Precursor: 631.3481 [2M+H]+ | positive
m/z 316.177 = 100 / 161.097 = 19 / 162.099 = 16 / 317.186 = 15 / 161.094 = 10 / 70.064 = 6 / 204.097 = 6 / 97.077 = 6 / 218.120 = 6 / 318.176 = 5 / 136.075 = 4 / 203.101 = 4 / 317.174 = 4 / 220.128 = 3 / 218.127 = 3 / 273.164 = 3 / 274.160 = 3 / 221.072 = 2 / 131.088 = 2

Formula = C16H21N5O2
Name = 2-(5-ethyl-1H-1,2,3,4-tetrazol-1-yl)-1-[2-(4-methoxyphenyl)pyrrolidin-1-yl]ethan-1-one
Smiles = CCc1nnnn1CC(=O)N1CCCC1c1ccc(OC)cc1
Instrument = Bruker timsTOF Pro 2
Collision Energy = 40 eV
Ccs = 259.7
